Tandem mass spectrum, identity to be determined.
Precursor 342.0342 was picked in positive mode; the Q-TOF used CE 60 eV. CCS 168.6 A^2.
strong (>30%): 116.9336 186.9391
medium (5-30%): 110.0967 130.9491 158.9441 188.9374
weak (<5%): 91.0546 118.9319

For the [M+H]+ case the neutral comes to 342.0342 - 1.0073 = 341.0269 Da.
Elemental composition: C14H16BrNO4, +1.9 ppm, RDBE 7.
Proposed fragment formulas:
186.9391 C6H4BrO2+, loss of C8H13NO2
158.9441 C5H4BrO+, loss of C9H13NO3
130.9491 C4H4Br+, loss of C10H13NO4
116.9336 C3H2Br+, loss of C11H15NO4
110.0967 C7H12N+, loss of C7H5BrO4
Q: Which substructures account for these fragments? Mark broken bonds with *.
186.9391 *C(=O)c1cc(Br)oc1C
158.9441 *c1cc(Br)oc1C
110.0967 *N1CCC2(*)CCCC12
So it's Cc1oc(Br)cc1C(=O)N1CCC2(C(=O)O)CCCC12, which fits C14H16BrNO4.
